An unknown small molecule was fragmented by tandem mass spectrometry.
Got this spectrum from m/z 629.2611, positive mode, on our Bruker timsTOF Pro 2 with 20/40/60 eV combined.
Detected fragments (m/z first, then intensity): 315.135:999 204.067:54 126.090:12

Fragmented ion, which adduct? [2M+H]+
What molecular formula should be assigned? C17H18N2O4
What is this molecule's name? 1-[2-(4-oxo-1,4-dihydroquinolin-1-yl)acetyl]piperidine-2-carboxylic acid
Identify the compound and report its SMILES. O=C(O)C1CCCCN1C(=O)Cn1ccc(=O)c2ccccc21
